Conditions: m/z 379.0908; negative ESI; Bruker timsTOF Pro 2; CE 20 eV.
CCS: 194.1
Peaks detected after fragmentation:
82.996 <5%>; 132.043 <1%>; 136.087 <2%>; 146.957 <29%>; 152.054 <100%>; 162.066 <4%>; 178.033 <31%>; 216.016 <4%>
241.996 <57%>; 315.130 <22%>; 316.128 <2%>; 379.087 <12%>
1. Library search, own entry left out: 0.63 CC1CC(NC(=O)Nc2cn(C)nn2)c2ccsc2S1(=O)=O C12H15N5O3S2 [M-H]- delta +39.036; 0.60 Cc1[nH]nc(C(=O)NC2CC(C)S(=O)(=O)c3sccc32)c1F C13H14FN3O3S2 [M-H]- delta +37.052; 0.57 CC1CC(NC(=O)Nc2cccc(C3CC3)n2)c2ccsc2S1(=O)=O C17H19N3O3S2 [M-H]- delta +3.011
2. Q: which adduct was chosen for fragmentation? [M-H]-
3. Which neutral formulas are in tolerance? C11H23F2N2O6PS (-0.5 ppm), C16H20N4O3S2 (+1.0 ppm), C13H24ClF3N2OS2 (+2.7 ppm), C12H24F3N2O2PS2 (+3.1 ppm), C14H22Cl2N4O4 (-9.8 ppm); 167 CHNOPSFCl formulas within 10 ppm
4. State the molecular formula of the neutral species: C16H20N4O3S2
5. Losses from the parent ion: O2S (sulfur dioxide) to 315.130
6. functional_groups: sulfone; urea; thiophene; pyrazole
7. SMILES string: CC1CC(NC(=O)Nc2cn(C)nc2C2CC2)c2ccsc2S1(=O)=O
